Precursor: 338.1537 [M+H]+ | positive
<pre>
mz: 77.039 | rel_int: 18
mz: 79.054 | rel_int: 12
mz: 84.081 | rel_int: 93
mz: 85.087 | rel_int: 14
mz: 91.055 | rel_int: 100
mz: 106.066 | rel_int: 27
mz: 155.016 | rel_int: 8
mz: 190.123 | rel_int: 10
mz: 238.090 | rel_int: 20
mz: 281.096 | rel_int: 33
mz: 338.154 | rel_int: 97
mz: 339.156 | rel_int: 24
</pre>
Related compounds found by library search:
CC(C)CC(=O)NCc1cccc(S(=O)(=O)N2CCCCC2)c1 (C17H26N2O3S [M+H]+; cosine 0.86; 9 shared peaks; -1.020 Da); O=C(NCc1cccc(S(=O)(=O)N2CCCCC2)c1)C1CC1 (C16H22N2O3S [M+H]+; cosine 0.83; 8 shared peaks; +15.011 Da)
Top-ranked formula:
C16H23N3O3S
Key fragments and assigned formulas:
281.096 C13H17N2O3S+, 238.090 C12H16NO2S+, 106.066 C7H8N+, 91.055 C7H7+, 84.081 C5H10N+
Functional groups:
sulfonamide; urea; benzene ring; piperidine
Identify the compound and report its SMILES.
C=CCNC(=O)NCc1cccc(S(=O)(=O)N2CCCCC2)c1
Instrument:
Bruker timsTOF Pro 2
Collision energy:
stepped 20/40/60 eV
Collision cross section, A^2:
171.4
